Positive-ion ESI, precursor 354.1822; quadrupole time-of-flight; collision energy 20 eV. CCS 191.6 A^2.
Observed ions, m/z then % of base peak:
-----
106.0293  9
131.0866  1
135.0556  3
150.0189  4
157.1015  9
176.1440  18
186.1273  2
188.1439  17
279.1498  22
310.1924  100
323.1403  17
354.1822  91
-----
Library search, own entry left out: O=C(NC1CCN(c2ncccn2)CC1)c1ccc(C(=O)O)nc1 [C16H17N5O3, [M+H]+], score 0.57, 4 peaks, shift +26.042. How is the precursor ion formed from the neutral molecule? [M+H]+. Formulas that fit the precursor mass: C20H23N3O3 (+2.8 ppm), C15H24ClN7O (+5.2 ppm), C17H24F5NO (-8.2 ppm); 45 CHNOPSFCl formulas within 10 ppm. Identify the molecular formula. C20H23N3O3. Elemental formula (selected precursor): C20H24N3O3+. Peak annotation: 323.1403 C19H19N2O3+; 310.1924 C19H24N3O+; 279.1498 C18H19N2O+; 188.1439 C13H18N+; 176.1440 C12H18N+; 157.1015 C12H13+; 150.0189 C7H4NO3+; 106.0293 C6H4NO+. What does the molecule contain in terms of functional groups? carboxylic acid; amide; tertiary amine; benzene ring; pyridine; piperidine. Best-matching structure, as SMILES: CN1CCCC(CNC(=O)c2ccc(C(=O)O)nc2)C1c1ccccc1.
